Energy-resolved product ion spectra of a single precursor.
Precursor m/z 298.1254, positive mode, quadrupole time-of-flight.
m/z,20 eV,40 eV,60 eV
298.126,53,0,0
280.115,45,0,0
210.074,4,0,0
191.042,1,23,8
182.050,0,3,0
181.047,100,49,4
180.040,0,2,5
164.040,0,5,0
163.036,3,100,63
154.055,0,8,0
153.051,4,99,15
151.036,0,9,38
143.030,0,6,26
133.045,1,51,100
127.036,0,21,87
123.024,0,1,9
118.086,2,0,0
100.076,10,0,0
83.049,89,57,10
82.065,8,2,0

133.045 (C9H6F+) becomes the base peak at high energy, while 181.047 (C10H7F2O+) holds that role at low energy.
1. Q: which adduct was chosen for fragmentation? [M+H]+
2. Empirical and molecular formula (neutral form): C15H17F2NO3
3. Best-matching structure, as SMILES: O=C(NCC1(O)CCOC1)C1CC1c1ccc(F)c(F)c1
